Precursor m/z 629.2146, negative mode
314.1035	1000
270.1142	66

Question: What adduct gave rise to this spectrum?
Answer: [2M-H]-
Question: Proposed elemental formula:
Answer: C17H17NO5
Question: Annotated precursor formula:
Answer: C34H33N2O10-
Question: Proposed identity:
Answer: 5-{[(2,2-dimethyl-2,3-dihydro-1-benzofuran-6-yl)formamido]methyl}furan-2-carboxylic acid
Question: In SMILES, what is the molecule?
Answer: CC1(C)Cc2ccc(C(=O)NCc3ccc(C(=O)O)o3)cc2O1
Question: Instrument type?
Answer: Bruker timsTOF Pro 2
Question: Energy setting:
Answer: 20 eV
Question: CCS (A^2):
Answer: 250.0
